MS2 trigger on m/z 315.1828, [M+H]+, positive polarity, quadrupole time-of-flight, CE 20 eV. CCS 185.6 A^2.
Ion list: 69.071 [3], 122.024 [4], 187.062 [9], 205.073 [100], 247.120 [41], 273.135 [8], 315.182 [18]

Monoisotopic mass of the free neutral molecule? 314.1743
Which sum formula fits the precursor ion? C17H23N4O2+
Key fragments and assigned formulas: 273.135 C14H17N4O2+, 247.120 C12H15N4O2+, 205.073 C9H9N4O2+, 187.062 C9H7N4O+, 122.024 C6H4NO2+
Which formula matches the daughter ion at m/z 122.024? C6H4NO2+
Neutral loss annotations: C3H6 (propene) to 273.135
Neutral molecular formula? C17H22N4O2
RDB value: 9
What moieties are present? amide; pyridine; pyrazole
Assigned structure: CC(C)Oc1cccc(C(=O)Nc2cnn(C(C)C3CC3)c2)n1
